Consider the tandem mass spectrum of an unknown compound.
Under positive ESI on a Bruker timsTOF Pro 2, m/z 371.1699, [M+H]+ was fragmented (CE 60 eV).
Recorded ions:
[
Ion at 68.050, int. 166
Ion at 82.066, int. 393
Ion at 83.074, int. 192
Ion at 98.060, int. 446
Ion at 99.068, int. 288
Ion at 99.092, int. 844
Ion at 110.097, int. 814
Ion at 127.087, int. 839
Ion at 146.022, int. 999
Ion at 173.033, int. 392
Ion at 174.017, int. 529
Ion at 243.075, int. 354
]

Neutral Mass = 370.1617
Fragments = 174.017 C7H3F3NO+, 173.033 C7H4F3N2+, 146.022 C6H3F3N+, 127.087 C6H11N2O+, 110.097 C7H12N+, 99.092 C5H11N2+, 98.060 C5H8NO+, 82.066 C5H8N+
Formula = C17H21F3N4O2
Groups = amide; lactam; tertiary amine; pyridine; piperidine; trifluoromethyl
Smiles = CN1CCC(N2CCC(NC(=O)c3cccc(C(F)(F)F)n3)CC2)C1=O
